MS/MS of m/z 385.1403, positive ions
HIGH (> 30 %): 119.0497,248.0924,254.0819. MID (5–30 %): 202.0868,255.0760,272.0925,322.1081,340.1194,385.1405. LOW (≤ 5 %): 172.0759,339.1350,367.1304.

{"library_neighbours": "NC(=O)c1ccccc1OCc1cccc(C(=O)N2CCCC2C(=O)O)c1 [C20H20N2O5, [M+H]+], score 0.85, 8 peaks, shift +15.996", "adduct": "[M+H]+", "formula": "C20H20N2O6", "fragments": "340.1194 C19H18NO5+, 254.0819 C15H12NO3+, 248.0924 C13H14NO4+, 202.0868 C12H12NO2+, 119.0497 C8H7O+", "groups": "carboxylic acid, amide, benzene ring, morpholine", "smiles": "NC(=O)c1ccccc1OCc1cccc(C(=O)N2CCOCC2C(=O)O)c1", "instrument": "Bruker timsTOF Pro 2", "collision_energy": "20 eV", "ccs": "183.2"}
